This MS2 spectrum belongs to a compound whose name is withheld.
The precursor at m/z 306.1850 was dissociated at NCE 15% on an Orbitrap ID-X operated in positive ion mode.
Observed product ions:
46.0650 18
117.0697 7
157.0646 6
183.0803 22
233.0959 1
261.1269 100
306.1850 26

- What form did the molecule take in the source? [M+H]+
- Suggest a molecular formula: C21H23NO
- Proposed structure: CN(C)C(CCOc1cccc2ccccc12)c1ccccc1
- Which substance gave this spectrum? Dapoxetine
